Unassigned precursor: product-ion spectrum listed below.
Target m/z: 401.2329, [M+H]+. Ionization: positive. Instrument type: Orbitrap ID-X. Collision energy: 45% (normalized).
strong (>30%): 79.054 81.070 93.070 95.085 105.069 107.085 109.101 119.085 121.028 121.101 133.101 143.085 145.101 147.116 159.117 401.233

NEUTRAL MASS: 400.2250
FRAGMENTS: 159.117 C12H15+, 107.085 C8H11+, 105.069 C8H9+
FORMULA: C24H32O5
NP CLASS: Terpenoids / Steroids / Bufadienolides
SMILES: CC12CCC(O)CC1CCC1C2CCC2(C)C(c3ccc(=O)oc3)C(O)C3OC132
NAME: Desacetylcinobufagin
